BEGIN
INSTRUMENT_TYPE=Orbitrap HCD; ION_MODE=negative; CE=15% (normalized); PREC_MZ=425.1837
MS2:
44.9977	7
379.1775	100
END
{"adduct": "[M+HCOO]-", "formula": "C21H24N4O3", "precursor_ion": "C22H25N4O5-", "fragments": "379.1775 C21H23N4O3-", "groups": "amide; lactam; benzene ring; pyridine; morpholine", "smiles": "CC1(C)C(=O)Nc2cc(C(=O)NCc3cccc(N4CCOCC4)n3)ccc21", "name": "3,3-dimethyl-N-{[6-(morpholin-4-yl)pyridin-2-yl]methyl}-2-oxo-2,3-dihydro-1H-indole-6-carboxamide"}
